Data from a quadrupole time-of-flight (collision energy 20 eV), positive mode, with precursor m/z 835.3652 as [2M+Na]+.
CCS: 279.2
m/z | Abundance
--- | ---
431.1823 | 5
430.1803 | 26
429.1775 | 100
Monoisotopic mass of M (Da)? 406.1868. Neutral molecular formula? C22H25F3N2O2.
